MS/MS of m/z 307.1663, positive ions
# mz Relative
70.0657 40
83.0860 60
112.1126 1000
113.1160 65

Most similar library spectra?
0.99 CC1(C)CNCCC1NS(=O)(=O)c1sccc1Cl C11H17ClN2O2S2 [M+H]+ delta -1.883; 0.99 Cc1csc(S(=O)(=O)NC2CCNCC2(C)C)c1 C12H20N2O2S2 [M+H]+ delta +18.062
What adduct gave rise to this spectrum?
[M+H]+
Identify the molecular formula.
C16H22N2O4
Which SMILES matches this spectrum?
c12ccoc1CCN(C(=O)CN1CCC(C)(C)C1)C2C(=O)O
Give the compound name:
5-[2-(3,3-dimethylpyrrolidin-1-yl)acetyl]-4H,5H,6H,7H-furo[3,2-c]pyridine-4-carboxylic acid
Which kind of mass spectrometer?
Bruker timsTOF Pro 2
CE:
60 eV
Collision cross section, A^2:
174.4
